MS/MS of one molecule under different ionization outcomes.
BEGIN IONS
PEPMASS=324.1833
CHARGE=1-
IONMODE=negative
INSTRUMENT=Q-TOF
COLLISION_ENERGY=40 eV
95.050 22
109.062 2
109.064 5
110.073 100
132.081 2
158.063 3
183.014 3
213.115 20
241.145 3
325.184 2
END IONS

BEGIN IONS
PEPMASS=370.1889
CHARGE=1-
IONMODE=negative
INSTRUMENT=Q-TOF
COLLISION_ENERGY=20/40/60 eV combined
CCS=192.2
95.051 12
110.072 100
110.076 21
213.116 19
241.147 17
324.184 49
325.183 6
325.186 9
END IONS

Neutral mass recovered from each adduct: 325.1906 from 324.1833 as [M-H]-, 325.1907 from 370.1889 as [M+HCOO]-.
1. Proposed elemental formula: C18H23N5O
2. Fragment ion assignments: from the [M-H]- precursor, 241.145 C14H17N4-, 213.115 C12H13N4-, 158.063 C10H8NO-, 110.073 C5H8N3-
3. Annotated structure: n1nc(CC)n2c1CN(C(C(=O)NC1CC1)c1ccccc1)CC2
4. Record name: N-cyclopropyl-2-{3-ethyl-5H,6H,7H,8H-[1,2,4]triazolo[4,3-a]pyrazin-7-yl}-2-phenylacetamide
